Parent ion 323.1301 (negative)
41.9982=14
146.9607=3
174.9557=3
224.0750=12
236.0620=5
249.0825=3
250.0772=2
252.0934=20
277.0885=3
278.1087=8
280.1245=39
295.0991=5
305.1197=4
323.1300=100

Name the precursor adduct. [M-H]-. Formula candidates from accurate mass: C13H17F5N4 (+0.1 ppm), C18H17FN4O (-3.9 ppm), C8H21ClN10S (+4.3 ppm); 24 CHNOPSFCl formulas within 5 ppm. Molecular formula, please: C18H17FN4O. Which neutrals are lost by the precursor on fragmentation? H2O (water) to 305.1197, C2H4 (ethylene) to 295.0991, CHNO (isocyanic acid) to 280.1245, CH3NO (formamide (or NH3 + CO)) to 278.1087. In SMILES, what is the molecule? c1cc(C2CCCN2)cc(F)c1-c1nc2c(C(N)=O)cccc2[nH]1. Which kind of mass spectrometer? Orbitrap ID-X, MSn scans merged into one pseudo-MS2. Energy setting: NCE 20/40/45/60 merged.
